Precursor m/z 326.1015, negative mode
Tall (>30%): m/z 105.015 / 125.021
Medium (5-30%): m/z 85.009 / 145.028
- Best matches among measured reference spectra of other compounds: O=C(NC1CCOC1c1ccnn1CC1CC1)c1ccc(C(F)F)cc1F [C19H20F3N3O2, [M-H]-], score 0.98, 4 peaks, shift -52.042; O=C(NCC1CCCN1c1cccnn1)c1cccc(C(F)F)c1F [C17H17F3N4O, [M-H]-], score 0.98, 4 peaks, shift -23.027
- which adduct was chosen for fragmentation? [M-H]-
- Possible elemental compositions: C11H22FN3O3S2 (+0.4 ppm), C11H19F6NOS (-1.2 ppm), C16H16F3NO3 (+1.7 ppm), C12H15F2N7S (+3.1 ppm), C13H20F3NO3S (-8.6 ppm); 55 CHNOPSFCl formulas within 10 ppm
- Elemental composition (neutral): C16H16F3NO3
- Any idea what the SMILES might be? O=C(O)C1CC2CCC1N(C(=O)c1ccc(C(F)F)cc1F)C2
- MS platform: Bruker timsTOF Pro 2
- Energy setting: 60 eV
- Collision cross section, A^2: 172.9
